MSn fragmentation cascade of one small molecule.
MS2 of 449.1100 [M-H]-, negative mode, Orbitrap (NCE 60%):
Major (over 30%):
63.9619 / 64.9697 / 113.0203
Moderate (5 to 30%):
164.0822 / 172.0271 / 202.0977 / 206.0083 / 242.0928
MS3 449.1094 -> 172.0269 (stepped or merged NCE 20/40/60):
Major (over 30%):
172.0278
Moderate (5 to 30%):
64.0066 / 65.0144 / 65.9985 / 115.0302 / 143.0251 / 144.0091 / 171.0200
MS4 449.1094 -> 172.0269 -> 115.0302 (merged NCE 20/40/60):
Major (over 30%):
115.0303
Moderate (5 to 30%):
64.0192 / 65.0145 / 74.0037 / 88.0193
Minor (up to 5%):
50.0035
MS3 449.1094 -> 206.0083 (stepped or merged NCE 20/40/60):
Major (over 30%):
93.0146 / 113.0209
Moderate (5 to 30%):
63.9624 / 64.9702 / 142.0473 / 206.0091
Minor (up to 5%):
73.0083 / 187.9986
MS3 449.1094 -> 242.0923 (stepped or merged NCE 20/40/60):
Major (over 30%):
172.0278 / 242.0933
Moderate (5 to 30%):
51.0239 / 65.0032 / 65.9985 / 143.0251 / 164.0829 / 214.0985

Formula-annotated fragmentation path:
C20H19F2N4O4S- -(C7H7F2NO2S)-> C13H12N3O2-
Question: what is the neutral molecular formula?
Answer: C20H20F2N4O4S
Question: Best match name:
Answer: N-[(2,5-DIFLUOROPHENYL)METHYL]-2-METHYL-5-[4-(PYRROLIDINE-1-CARBONYL)-1H-PYRAZOL-5-YL]FURAN-3-SULFONAMIDE
Question: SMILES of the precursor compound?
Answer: Cc1oc(-c2[nH]ncc2C(=O)N2CCCC2)cc1S(=O)(=O)NCc1cc(F)ccc1F
